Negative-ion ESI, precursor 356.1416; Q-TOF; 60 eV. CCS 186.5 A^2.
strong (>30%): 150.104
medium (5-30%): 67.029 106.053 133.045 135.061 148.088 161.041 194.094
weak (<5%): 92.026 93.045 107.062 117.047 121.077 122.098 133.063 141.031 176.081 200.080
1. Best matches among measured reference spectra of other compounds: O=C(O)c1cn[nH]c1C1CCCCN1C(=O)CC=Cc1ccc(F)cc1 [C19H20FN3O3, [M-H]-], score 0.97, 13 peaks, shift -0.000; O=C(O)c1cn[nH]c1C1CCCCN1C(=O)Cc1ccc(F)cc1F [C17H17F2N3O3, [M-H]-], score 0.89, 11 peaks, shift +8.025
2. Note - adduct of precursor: [M-H]-
3. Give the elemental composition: C19H20FN3O3
4. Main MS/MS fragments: 194.094 C9H12N3O2-; 150.104 C8H12N3-; 148.088 C8H10N3-; 135.061 C9H8F-; 67.029 C3H3N2-
5. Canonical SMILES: O=C(O)c1cn[nH]c1C1CCCCN1C(=O)CC=Cc1cccc(F)c1
